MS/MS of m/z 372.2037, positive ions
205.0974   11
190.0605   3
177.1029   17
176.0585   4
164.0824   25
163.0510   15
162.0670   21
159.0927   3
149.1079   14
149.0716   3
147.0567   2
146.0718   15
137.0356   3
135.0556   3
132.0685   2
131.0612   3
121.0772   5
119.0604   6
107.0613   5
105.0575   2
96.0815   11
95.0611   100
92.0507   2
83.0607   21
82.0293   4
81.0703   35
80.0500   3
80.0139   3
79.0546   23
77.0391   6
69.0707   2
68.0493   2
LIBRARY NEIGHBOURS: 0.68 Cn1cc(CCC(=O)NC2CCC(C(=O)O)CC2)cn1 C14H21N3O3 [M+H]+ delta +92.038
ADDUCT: [M+H]+
CANDIDATE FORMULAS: C19H25N5O3 (+1.8 ppm), C16H35Cl2N3S (+9.6 ppm), C16H27ClFN7 (-9.8 ppm); 50 CHNOPSFCl formulas within 10 ppm
FORMULA: C19H25N5O3
SMILES: C=CCNC(=O)C1(NC(=O)c2cc(Cn3cc(C)cn3)on2)CCCCC1
INSTRUMENT: Bruker timsTOF Pro 2
COLLISION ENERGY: 60 eV
CCS: 198.4
